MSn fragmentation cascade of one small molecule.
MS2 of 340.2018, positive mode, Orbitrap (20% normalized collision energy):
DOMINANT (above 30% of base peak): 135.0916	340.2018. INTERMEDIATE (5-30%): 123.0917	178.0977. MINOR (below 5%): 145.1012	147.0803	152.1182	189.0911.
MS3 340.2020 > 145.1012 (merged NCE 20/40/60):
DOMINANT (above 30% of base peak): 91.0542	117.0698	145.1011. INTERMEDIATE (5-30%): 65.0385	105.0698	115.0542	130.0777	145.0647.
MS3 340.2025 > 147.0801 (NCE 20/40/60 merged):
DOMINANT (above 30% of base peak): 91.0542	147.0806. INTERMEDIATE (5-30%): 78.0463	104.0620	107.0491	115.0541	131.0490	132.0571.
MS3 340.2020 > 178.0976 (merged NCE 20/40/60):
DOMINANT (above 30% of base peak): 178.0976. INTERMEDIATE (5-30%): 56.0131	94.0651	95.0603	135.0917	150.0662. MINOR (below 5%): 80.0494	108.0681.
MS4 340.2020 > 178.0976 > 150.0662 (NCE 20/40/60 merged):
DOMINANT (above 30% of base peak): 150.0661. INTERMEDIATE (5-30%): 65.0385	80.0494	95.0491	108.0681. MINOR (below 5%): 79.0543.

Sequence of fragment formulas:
C20H26N3O2+ -(C9H13N3O2)-> C11H13+
C20H26N3O2+ -(C10H15N3O)-> C10H11O+
C20H26N3O2+ -(C11H14O)-> C9H12N3O+ -(C2H4)-> C7H8N3O+
adduct: [M+H]+
formula: C20H25N3O2
smiles: c1(C2CC2)cc(CNC(=O)C2CCCOC2c2ccccc2)n(C)n1
